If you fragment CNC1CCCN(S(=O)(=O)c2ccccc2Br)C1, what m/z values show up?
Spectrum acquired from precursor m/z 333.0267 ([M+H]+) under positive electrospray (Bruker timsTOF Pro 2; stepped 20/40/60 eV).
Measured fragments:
- big peaks: 154.9498 [C6H4Br+]	218.9115 [C6H4BrO2S+]	301.9847 [C11H13BrNO2S+]	333.0271 [C12H18BrN2O2S+]
- mid-size peaks: 182.9563	247.9379 [C7H7BrNO2S+]
- small peaks: 75.0236 [C6H3+]	76.0313 [C6H4+]	94.0418
